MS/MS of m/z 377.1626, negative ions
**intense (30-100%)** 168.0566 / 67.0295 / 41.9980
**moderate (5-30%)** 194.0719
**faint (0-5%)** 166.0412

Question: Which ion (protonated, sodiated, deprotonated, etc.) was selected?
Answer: [M-H]-
Question: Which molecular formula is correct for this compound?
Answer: C18H23FN4O4
Question: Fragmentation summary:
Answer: 41.9980 CNO-
Question: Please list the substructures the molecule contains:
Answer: amide; piperazine; furan; pyrimidine; aryl fluoride
Question: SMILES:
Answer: Cc1nc(N2CCN(C(=O)c3ccc(COC(C)C)o3)CC2)[nH]c(=O)c1F
Question: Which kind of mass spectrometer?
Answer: Orbitrap ID-X
Question: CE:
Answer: 60% (normalized)
